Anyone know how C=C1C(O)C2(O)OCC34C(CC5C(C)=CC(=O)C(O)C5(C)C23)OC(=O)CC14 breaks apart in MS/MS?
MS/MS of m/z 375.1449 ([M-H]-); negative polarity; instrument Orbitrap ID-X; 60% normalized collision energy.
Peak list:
mz,intensity,formula
285.112,26,C17H17O4-
267.102,13,C17H15O3-
257.117,10,C16H17O3-
243.138,15,C16H19O2-
229.123,10,C15H17O2-
203.107,26,C13H15O2-
185.097,14,C13H13O-
163.076,8,C10H11O2-
151.076,43,C9H11O2-
149.060,13,C9H9O2-
137.060,100,C8H9O2-
136.053,73,C8H8O2-
133.066,8,C9H9O-
121.066,10,C8H9O-
71.013,12,C3H3O2-
44.998,8,CHO2-
